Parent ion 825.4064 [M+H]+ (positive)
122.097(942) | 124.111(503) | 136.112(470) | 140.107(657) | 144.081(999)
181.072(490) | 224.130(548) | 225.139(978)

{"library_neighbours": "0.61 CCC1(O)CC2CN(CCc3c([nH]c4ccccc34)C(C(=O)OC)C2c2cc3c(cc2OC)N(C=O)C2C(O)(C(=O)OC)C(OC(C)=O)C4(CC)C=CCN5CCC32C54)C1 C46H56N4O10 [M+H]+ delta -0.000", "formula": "C46H56N4O10", "fragments": "225.139 C15H17N2+; 144.081 C10H10N+; 136.112 C9H14N+; 122.097 C8H12N+", "smiles": "CCC1(O)CC2CN(CCc3c([nH]c4ccccc34)C(C(=O)OC)(c3cc4c(cc3OC)N(C=O)C3C(O)(C(=O)OC)C(OC(C)=O)C5(CC)C=CCN6CCC43C65)C2)C1", "name": "vincristine", "instrument": "Orbitrap ID-X", "collision_energy": "45% (normalized)"}
